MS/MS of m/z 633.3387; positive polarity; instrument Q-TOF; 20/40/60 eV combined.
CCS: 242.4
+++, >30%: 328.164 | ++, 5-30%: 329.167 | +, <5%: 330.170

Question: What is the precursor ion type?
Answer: [2M+Na]+
Question: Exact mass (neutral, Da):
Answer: 305.1739
Question: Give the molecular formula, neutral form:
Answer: C16H23N3O3
Question: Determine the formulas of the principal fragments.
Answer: 328.164 C16H23N3NaO3+
